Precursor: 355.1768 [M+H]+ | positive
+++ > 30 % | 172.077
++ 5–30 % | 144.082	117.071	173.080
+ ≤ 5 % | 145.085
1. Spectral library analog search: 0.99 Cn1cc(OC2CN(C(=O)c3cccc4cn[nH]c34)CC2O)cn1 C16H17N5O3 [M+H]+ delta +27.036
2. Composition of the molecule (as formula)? C19H22N4O3
3. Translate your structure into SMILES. C1(OC)CC(c2nnc(C)o2)N(C(=O)c2cc3c(C)cc(C)cc3[nH]2)C1
4. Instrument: Bruker timsTOF Pro 2
5. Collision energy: 40 eV
6. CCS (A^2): 189.9
